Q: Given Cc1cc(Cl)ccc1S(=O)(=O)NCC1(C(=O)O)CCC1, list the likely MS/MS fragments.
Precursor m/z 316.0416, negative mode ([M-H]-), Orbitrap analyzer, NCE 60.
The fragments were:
61.9701 6 NOS-
77.9651 15 NO2S-
78.9730 16 HNO2S-
79.9807 31 H2NO2S-
140.0271 55
141.0111 5
203.9891 100 C7H7ClNO2S-
